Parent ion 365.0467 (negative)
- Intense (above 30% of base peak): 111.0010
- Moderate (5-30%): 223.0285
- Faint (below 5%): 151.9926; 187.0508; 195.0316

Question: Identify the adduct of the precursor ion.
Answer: [M-H]-
Question: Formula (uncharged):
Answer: C17H16Cl2N2O3
Question: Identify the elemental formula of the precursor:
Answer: C17H15Cl2N2O3-
Question: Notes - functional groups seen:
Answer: amide, methoxy, benzene ring, aryl chloride
Question: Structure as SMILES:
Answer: COc1ccc(Cl)cc1C(=O)Nc1ccc(Cl)c(C(=O)N(C)C)c1
Question: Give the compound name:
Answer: 5-chloro-N-[4-chloro-3-(dimethylcarbamoyl)phenyl]-2-methoxybenzamide
Question: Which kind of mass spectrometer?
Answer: Bruker timsTOF Pro 2
Question: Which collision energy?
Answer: 40 eV
Question: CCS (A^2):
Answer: 188.4
